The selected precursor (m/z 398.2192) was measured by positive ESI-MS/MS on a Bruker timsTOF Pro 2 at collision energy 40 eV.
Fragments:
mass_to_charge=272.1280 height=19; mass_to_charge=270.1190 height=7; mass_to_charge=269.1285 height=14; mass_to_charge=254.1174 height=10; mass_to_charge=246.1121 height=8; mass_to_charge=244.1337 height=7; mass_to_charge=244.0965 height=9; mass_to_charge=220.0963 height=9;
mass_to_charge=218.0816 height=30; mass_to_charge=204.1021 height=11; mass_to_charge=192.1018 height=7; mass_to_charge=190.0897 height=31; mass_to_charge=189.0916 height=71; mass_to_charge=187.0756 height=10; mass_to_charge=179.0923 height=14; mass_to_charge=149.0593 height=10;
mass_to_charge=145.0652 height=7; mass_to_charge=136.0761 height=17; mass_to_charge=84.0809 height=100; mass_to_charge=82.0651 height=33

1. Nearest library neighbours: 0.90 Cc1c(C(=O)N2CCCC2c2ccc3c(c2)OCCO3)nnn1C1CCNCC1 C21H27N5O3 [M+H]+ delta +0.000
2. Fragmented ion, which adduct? [M+H]+
3. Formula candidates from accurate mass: C12H29FN9O3P (+1.1 ppm), C21H27N5O3 (+1.3 ppm), C18H31ClF3N3O (+2.9 ppm), C18H33F2NO4S (+5.3 ppm), C19H37Cl2NO3 (-7.9 ppm); 53 CHNOPSFCl formulas within 10 ppm
4. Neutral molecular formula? C21H27N5O3
5. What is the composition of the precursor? C21H28N5O3+
6. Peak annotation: 218.0816 C12H12NO3+; 189.0916 C12H13O2+; 136.0761 C8H10NO+; 84.0809 C5H10N+; 82.0651 C5H8N+
7. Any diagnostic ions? 84.0809 = tetrahydropyridinium (piperidine type)
8. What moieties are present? amide; secondary amine; benzene ring; piperidine; pyrrolidine
9. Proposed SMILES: Cc1c(C(=O)N2CCCC2c2cccc3c2OCCO3)nnn1C1CCNCC1
10. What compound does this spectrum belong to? 4-{4-[2-(2,3-dihydro-1,4-benzodioxin-5-yl)pyrrolidine-1-carbonyl]-5-methyl-1H-1,2,3-triazol-1-yl}piperidine
